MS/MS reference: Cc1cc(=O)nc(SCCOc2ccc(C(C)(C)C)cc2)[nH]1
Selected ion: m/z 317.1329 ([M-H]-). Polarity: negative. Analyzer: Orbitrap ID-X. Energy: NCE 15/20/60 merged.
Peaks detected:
# m/z|INTENSITY|Ion
57.975|9|
58.996|6|C2H3S-
109.040|5|C5H5N2O-
133.065|4|C9H9O-
141.012|15|C5H5N2OS-
149.096|62|C10H13O-
167.028|100|C7H7N2OS-
317.133|4|
